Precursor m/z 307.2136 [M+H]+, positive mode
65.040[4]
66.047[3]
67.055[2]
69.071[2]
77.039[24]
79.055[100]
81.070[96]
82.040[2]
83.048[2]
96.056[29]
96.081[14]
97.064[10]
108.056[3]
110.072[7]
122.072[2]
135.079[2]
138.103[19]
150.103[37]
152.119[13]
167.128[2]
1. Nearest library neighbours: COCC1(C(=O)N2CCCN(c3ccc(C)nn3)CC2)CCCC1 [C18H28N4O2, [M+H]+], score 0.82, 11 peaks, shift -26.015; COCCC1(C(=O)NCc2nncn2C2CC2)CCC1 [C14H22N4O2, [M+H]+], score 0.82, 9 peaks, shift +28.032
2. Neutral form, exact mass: 306.2056
3. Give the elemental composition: C16H26N4O2
4. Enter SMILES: COCCC1(C(=O)NCc2nnc3n2CCCCC3)CCC1
5. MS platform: Bruker timsTOF Pro 2
6. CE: 60 eV
7. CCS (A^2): 173.7
